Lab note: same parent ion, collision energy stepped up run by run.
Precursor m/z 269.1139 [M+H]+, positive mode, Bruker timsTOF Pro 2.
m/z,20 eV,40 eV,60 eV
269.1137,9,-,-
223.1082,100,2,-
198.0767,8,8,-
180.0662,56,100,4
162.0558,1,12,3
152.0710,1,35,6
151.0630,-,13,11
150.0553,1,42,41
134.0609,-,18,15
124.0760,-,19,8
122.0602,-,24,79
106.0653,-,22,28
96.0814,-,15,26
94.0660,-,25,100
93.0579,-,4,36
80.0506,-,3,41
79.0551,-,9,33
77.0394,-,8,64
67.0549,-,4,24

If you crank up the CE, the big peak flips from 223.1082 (C11H15N2O3+) to 94.0660 (C6H8N+).
{"fragments": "223.1082 C11H15N2O3+; 180.0662 C9H10NO3+; 162.0558 C9H8NO2+; 152.0710 C8H10NO2+; 151.0630 C8H9NO2+; 150.0553 C8H8NO2+; 134.0609 C8H8NO+; 124.0760 C7H10NO+", "formula": "C12H16N2O5", "smiles": "CC(NC(=O)c1coc(C2CCOCC2)n1)C(=O)O"}
